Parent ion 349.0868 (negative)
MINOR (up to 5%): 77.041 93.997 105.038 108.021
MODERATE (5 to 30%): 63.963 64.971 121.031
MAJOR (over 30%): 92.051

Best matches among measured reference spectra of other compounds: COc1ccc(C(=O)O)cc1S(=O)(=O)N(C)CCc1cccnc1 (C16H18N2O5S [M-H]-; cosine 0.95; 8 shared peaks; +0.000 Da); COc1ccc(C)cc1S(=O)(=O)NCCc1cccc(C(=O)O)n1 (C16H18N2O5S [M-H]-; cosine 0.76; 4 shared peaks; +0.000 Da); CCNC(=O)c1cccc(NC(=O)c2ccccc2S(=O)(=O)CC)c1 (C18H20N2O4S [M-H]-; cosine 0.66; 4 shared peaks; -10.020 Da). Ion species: [M-H]-. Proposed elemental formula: C16H18N2O5S. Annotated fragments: 121.031 C7H5O2-, 93.997 CH4NO2S-, 92.051 C6H6N-, 64.971 HO2S-, 63.963 O2S-. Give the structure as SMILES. COc1ccc(C(=O)O)cc1S(=O)(=O)N(C)CCc1ccccn1. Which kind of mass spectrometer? Bruker timsTOF Pro 2. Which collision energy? 60 eV. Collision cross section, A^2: 178.5.
